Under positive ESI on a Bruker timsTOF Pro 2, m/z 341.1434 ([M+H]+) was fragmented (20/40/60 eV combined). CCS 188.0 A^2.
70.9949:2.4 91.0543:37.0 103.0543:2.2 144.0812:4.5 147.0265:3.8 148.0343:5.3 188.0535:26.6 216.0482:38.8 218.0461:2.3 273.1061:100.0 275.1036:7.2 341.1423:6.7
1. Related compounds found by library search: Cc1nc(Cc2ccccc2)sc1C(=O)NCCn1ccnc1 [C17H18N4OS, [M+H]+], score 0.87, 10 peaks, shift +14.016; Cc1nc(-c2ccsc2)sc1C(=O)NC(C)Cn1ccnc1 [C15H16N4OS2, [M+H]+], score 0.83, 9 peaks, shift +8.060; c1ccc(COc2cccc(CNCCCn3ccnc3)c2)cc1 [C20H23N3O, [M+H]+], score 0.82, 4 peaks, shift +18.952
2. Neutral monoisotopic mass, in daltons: 340.1358
3. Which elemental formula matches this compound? C18H20N4OS
4. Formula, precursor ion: C18H21N4OS+
5. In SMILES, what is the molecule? Cc1nc(Cc2ccccc2)sc1C(=O)NC(C)Cn1ccnc1
6. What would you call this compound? 2-benzyl-N-[1-(1H-imidazol-1-yl)propan-2-yl]-4-methyl-1,3-thiazole-5-carboxamide
